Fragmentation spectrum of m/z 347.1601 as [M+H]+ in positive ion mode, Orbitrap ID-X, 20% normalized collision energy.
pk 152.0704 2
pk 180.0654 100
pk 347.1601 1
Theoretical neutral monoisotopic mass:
346.1529
Formula:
C18H22N2O5
Proposed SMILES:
COc1ccccc1OCCNC(=O)Cn1cc(OC)c(=O)cc1C
